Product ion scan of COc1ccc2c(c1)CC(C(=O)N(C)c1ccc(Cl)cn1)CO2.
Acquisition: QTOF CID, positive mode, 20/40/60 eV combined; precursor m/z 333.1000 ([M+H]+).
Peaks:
[77.039,6] (C6H5+) | [79.055,5] (C6H7+) | [91.055,4] (C7H7+) | [103.055,12] (C8H7+) | [105.070,18] (C8H9+) | [107.050,6] (C7H7O+) | [120.058,5] | [128.014,12] (C8H2NO+) | [135.081,26] (C9H11O+) | [143.038,100] (C6H8ClN2+) | [148.052,5] | [163.076,83] (C10H11O2+) | [191.070,4] (C11H11O3+) | [204.103,8] (C12H14NO2+) | [315.092,4] (C17H16ClN2O2+) | [333.101,43] (C17H18ClN2O3+)
